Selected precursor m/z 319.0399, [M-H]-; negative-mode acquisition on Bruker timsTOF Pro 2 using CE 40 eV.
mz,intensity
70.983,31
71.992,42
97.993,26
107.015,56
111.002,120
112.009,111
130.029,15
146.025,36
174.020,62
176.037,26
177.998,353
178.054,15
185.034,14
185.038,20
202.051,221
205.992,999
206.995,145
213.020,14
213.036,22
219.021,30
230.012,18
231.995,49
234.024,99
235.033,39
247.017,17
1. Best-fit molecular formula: C14H12N2O5S
2. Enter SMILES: O=C(NCc1nc(C(=O)O)cs1)c1ccc2c(c1)OCCO2
